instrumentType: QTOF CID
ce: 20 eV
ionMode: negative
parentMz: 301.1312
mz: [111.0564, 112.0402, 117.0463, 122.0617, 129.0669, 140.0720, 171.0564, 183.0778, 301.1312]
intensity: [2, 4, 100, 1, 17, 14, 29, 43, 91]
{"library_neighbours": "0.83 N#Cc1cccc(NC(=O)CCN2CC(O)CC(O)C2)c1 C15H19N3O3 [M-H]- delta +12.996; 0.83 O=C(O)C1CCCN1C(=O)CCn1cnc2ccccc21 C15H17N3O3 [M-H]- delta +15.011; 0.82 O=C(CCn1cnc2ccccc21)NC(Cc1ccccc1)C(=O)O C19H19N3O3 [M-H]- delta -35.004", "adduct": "[M-H]-", "neutral_mass": "302.1379", "candidate_formulas": "C15H18N4O3 (+1.9 ppm), C13H23N2O4P (-3.5 ppm), C13H15FN8 (-6.3 ppm), C12H24F2O4S (+7.1 ppm); 32 CHNOPSFCl formulas within 10 ppm", "formula": "C15H18N4O3", "rdbe": "9", "groups": "amide; alcohol; tertiary amine; nitrile; benzene ring; pyrrolidine", "name": "(2S,4R)-1-{2-[(2-cyanophenyl)carbamoyl]ethyl}-4-hydroxypyrrolidine-2-carboxamide", "smiles": "N#Cc1ccccc1NC(=O)CCN1CC(O)CC1C(N)=O"}
